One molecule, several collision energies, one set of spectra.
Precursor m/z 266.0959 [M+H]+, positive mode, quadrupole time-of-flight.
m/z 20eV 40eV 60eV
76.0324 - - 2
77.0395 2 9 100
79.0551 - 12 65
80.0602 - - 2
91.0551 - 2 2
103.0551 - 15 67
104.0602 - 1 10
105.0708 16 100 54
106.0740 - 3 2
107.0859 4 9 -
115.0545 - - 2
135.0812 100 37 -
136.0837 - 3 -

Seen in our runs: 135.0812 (C9H11O+) tops the low-energy scan, 77.0395 (C6H5+) tops the high-energy scan.
fragments	135.0812 C9H11O+; 105.0708 C8H9+; 103.0551 C8H7+; 79.0551 C6H7+; 77.0395 C6H5+
formula	C12H15N3O2S
smiles	c1(C)ccc(OC)c(Cn2cnnc2S(C)=O)c1
